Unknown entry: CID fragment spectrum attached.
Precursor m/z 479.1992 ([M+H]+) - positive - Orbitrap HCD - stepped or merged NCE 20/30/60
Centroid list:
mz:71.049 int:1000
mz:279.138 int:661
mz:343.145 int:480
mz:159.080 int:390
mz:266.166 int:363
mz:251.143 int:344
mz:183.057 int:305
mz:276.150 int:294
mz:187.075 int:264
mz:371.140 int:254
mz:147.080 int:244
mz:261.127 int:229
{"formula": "C26H32ClFO5", "smiles": "CCCC(=O)OC1(C(=O)CCl)C(C)CC2C3CCC4=CC(=O)C=CC4(C)C3(F)C(=O)CC21C", "name": "clobetasone butyrate"}
